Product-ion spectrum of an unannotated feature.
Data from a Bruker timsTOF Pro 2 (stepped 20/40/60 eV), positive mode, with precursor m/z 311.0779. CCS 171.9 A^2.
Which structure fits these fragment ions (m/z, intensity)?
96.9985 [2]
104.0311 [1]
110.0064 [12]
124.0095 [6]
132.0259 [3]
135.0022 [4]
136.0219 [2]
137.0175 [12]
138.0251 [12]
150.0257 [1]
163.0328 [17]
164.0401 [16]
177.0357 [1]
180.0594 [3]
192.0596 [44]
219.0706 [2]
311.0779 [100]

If [M+H]+ is correct, the neutral compound is 311.0779 - 1.0073 = 310.0706 Da.
Taking C13H12F2N4OS from the 63 candidates at 10 ppm (+2.0 ppm error, RDBE 9).
My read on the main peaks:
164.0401 C8H8N2S+, loss of C5H5F2N2O
163.0328 C8H7N2S+, loss of C5H6F2N2O
Substructure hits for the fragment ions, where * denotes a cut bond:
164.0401 *c1nc(CC)nc2sccc12
163.0328 *c1nc(CC)nc2sccc12
Solution: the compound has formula C13H12F2N4OS and SMILES CCc1nc(NCc2cc(C(F)F)on2)c2ccsc2n1.
